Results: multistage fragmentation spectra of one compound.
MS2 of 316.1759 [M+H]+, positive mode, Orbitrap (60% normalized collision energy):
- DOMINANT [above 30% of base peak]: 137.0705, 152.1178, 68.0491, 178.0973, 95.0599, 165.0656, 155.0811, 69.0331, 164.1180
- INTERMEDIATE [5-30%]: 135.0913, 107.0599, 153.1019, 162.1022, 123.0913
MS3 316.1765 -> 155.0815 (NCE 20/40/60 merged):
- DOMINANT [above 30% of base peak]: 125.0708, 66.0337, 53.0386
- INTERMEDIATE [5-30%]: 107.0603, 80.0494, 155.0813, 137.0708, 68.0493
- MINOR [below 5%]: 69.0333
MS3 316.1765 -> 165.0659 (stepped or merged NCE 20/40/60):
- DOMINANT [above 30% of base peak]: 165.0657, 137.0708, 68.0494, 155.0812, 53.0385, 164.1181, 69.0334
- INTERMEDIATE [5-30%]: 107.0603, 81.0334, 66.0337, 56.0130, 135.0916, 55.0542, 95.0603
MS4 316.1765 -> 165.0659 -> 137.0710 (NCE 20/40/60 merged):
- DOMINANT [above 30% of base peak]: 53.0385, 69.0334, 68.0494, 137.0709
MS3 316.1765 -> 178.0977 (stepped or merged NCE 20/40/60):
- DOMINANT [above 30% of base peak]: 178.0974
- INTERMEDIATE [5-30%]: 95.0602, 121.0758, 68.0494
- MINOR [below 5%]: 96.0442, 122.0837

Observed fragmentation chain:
C16H22N5O2+ -(C8H13N3)-> C8H9N2O2+ -(CO)-> C7H9N2O+
C16H22N5O2+ -(C7H10N2O)-> C9H12N3O+
FORMULA	C16H21N5O2
SMILES	Cc1cnn(CC2CN(C(=O)Cn3cnc(C)c(C)c3=O)C2)c1
NAME	5,6-dimethyl-3-(2-{3-[(4-methyl-1H-pyrazol-1-yl)methyl]azetidin-1-yl}-2-oxoethyl)-3,4-dihydropyrimidin-4-one
